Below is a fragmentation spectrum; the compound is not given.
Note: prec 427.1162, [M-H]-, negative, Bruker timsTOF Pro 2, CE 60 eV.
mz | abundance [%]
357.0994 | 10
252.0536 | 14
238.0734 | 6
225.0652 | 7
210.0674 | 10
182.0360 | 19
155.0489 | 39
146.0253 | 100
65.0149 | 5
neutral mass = 428.1233
precursor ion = C22H15N6O4-
formula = C22H16N6O4
rdbe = 18
smiles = O=C(CCN1C(=O)c2ccccc2C1=O)Nc1ccc(-n2ncc3c(=O)[nH]cnc32)cc1
